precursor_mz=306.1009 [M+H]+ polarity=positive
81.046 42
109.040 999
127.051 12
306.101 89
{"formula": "C15H16ClN3O2", "precursor_ion": "C15H17ClN3O2+", "smiles": "CCC1CN(C(=O)c2cn(C)cn2)c2cccc(Cl)c2O1", "instrument": "Bruker timsTOF Pro 2", "collision_energy": "20/40/60 eV combined", "ccs": "171.9"}
